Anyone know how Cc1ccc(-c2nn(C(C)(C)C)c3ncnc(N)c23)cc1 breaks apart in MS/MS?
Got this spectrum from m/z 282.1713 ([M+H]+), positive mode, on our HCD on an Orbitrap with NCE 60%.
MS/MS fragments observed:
154.0652 : 15; 155.0604 : 7; 157.0760 : 8; 182.0715 : 13; 184.0872 : 10; 199.0979 : 19; 209.0824 : 39; 226.1089 : 100
